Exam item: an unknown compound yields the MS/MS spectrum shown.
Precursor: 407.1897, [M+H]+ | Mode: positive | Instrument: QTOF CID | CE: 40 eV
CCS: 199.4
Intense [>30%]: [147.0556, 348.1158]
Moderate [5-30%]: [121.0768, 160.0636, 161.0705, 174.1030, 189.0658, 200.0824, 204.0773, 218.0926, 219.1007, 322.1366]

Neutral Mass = 406.1816
Formula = C20H24F2N4O3
Groups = amide; benzene ring; pyrazole; aryl fluoride
Smiles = C(C)(C)NC(=O)c1cnn2c1CC(CNC(=O)COc1ccc(F)cc1F)CC2
Name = 5-{[2-(2,4-difluorophenoxy)acetamido]methyl}-N-(propan-2-yl)-4H,5H,6H,7H-pyrazolo[1,5-a]pyridine-3-carboxamide
